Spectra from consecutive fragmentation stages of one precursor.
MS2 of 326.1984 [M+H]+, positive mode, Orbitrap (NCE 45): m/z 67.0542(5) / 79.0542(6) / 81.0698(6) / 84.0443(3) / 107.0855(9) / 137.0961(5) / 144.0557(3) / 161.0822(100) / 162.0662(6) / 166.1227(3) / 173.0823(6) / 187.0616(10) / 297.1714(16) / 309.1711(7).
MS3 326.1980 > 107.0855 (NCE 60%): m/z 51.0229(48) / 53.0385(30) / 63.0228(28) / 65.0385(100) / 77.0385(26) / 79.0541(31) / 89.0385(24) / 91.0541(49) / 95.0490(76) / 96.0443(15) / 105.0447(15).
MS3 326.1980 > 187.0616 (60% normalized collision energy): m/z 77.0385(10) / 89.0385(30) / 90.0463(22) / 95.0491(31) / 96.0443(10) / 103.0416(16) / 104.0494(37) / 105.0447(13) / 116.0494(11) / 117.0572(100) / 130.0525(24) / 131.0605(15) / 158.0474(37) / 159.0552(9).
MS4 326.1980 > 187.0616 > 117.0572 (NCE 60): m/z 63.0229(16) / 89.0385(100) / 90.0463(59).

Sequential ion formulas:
C18H24N5O+ -(C10H13N5O)-> C8H11+
C18H24N5O+ -(C9H17N)-> C9H7N4O+ -(CN3O)-> C8H7N+
formula	C18H23N5O
smiles	N(C(=O)CC1CNC2CCCCC12)c1cncc(-c2ccn[nH]2)c1
name	2-(octahydro-1H-indol-3-yl)-N-[5-(1H-pyrazol-3-yl)pyridin-3-yl]acetamide
